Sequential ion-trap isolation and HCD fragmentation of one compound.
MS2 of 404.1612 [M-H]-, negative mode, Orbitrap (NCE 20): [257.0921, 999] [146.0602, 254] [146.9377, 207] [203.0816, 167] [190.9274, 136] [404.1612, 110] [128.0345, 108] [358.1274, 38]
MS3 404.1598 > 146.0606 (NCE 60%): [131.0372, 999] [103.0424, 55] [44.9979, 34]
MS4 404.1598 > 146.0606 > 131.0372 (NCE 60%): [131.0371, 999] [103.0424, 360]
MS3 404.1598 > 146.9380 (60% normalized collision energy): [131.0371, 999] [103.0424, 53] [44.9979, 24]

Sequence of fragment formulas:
C23H22N3O4- -(C14H14N2O3)-> C9H8NO- -(CH3)-> C8H5NO-
1. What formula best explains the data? C23H23N3O4
2. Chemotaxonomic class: Carboxylic acids and derivatives
3. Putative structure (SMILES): COc1ccc2c(ccn2CCC(=O)NC(Cc2c[nH]c3ccccc23)C(=O)O)c1
